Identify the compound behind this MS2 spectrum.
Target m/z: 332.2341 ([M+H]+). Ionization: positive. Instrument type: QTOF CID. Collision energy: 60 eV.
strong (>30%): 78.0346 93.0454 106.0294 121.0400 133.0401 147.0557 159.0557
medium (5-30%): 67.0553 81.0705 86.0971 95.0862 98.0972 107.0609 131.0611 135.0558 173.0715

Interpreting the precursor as [M+H]+ gives M = 332.2341 - 1.0073, i.e. 331.2268 Da.
Candidate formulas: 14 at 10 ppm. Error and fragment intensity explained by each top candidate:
C12H29N9S +0.5 ppm, 30%
C19H29N3O2 +2.6 ppm, 100%
C14H30ClN7 +5.1 ppm, 76%
C14H27F2N7 -8.4 ppm, 30%
C17H28F3N3 +9.9 ppm, 30%
C19H29N3O2 explains the most fragment signal, so it is taken as the formula (+2.6 ppm, 7 rings plus double bonds).
What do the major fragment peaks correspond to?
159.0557 C9H7N2O+, loss of C10H23NO
147.0557 C8H7N2O+, loss of C11H23NO
133.0401 C7H5N2O+, loss of C12H25NO
121.0400 C6H5N2O+, loss of C13H25NO
93.0454 C5H5N2+, loss of C14H25NO2
Everything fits O=C(c1cccnc1NCC1(O)CCCCCC1)N1CCCCC1, a C19H29N3O2 molecule.
